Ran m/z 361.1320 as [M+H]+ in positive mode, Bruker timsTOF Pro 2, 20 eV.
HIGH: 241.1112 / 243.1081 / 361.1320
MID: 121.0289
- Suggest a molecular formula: C19H21ClN2O3
- Elucidated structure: O=C(c1ccccc1O)N1CCN(CCOc2ccc(Cl)cc2)CC1
